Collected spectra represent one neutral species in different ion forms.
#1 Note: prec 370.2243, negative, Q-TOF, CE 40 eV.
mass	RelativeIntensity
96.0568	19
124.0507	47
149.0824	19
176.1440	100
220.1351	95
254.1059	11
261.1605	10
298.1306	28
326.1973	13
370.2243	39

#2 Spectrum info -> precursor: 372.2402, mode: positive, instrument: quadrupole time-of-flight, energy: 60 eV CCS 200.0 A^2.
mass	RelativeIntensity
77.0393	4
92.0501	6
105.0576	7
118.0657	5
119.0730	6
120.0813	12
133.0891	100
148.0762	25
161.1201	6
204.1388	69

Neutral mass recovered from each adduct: 371.2316 from 370.2243 as [M-H]-; 371.2329 from 372.2402 as [M+H]+.
Molecular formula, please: C20H29N5O2
Which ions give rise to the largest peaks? from the [M-H]- precursor, 298.1306 C15H16N5O2-, 176.1440 C12H18N-, 149.0824 C7H9N4-, 124.0507 C5H6N3O-, 96.0568 C4H6N3-
Library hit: N-butyl-N-ethyl-4-[2-(3-methyl-1H-1,2,4-triazol-5-yl)morpholine-4-carbonyl]aniline
Elucidated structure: c1(C)n[nH]c(C2CN(C(=O)c3ccc(N(CC)CCCC)cc3)CCO2)n1
